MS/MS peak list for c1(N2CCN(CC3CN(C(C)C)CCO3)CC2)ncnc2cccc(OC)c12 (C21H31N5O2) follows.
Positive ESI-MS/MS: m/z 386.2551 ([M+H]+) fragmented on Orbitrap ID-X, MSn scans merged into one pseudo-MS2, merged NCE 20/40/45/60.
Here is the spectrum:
mz = 42.0339 56.0494 58.0651 84.0807 99.0916 105.0572 118.0525 131.0603 142.1226 145.0396 146.0474 158.0712 159.0791 161.0709 172.0506 186.0662 187.0741 202.0975 228.1135 386.2551
intensity = 81 111 37 113 36 29 57 59 163 59 61 97 67 78 28 620 774 999 35 507
